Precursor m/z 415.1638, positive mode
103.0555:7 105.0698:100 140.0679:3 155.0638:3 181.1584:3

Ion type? [M+Na]+
What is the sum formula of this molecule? C23H24N2O4
Which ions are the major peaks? 140.0679 C5H11NNaO2+, 105.0698 C8H9+, 103.0555 C8H7+
Any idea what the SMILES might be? CCC(NC(=O)COc1cccc(NC(=O)c2ccco2)c1)c1ccc(C)cc1
Instrument: Bruker timsTOF Pro 2
Energy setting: 60 eV
Collision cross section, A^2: 189.9
